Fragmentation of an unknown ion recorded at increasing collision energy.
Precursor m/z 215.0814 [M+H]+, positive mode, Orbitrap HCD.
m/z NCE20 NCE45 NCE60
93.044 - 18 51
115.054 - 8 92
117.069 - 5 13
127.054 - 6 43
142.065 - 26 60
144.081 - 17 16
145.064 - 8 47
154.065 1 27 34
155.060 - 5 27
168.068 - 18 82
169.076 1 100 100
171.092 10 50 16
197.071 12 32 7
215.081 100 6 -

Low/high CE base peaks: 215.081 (C12H11N2O2+) / 169.076 (C11H9N2+).
FORMULA	C12H10N2O2
SMILES	Nc1c(C(=O)O)ccnc1-c1ccccc1
NAME	3-amino-2-phenylpyridine-4-carboxylic acid
